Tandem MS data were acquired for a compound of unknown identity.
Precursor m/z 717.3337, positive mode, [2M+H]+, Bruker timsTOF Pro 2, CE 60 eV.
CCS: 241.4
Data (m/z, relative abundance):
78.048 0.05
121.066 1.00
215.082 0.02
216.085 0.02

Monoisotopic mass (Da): 358.1641
What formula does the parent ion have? C36H45N8O8+
What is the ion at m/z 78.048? C6H6+
Is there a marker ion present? 121.066 = methoxybenzyl
Anyone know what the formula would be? C18H22N4O4
Substructures: amide; methoxy; benzene ring; morpholine; pyrazole
Q: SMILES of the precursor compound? c1cc(OC)ccc1Cn1cc(C(=O)N2CCOC(CC(N)=O)C2)cn1
